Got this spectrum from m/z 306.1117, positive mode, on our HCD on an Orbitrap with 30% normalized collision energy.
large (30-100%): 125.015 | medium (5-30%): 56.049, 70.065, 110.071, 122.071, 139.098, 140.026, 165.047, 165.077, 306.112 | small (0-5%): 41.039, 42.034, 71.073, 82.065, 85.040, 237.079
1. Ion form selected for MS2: [M+H]+
2. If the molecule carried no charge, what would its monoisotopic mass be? 305.1043
3. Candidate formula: C14H16ClN5O
4. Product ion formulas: 165.077 C7H9N4O+; 125.015 C7H6Cl+; 70.065 C4H8N+
5. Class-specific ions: 125.015 = chlorobenzyl
6. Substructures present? urea, benzene ring, aryl chloride
7. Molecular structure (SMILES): C(C1CN(C(=O)NCc2ccc(Cl)cc2)C1)n1ccnn1
